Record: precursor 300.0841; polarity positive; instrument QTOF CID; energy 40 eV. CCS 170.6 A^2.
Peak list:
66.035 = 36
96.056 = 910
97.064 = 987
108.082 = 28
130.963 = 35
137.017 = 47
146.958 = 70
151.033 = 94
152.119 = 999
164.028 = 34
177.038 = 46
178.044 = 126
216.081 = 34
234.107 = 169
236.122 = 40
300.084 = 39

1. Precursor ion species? [M+H]+
2. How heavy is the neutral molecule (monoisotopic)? 299.0762
3. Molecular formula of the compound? C12H17N3O2S2
4. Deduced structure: CC(C)(C)Cc1cc(NS(=O)(=O)c2cccs2)n[nH]1
